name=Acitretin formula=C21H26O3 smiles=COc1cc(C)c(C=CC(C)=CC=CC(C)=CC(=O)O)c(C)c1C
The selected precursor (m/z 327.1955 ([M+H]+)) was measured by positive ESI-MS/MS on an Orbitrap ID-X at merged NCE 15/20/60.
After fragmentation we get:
91.054,"39" (C7H7+);105.070,"21" (C8H9+);131.085,"28" (C10H11+);151.111,"27" (C10H15O+);159.081,"65" (C11H11O+);177.091,"100" (C11H13O2+)
